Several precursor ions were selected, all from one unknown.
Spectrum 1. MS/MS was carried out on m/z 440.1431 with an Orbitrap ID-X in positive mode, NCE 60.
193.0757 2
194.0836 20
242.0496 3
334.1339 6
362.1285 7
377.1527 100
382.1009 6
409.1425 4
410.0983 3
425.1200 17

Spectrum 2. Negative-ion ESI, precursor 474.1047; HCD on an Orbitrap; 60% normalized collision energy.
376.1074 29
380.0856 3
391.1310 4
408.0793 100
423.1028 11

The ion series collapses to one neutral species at 439.1358 from 440.1431 as [M+H]+, 439.1353 from 474.1047 as [M+Cl]-.
FORMULA: C26H21N3O2S
FRAGMENTS: from the [M+H]+ precursor, 425.1200 C25H19N3O2S+; 377.1527 C25H19N3O+; 362.1285 C24H16N3O+; 334.1339 C23H16N3+; 194.0836 C13H10N2+
CLASS: Imidazoles
SMILES: COc1ccc2cc(-c3nc(-c4ccc([S+](C)[O-])cc4)[nH]c3-c3ccncc3)ccc2c1
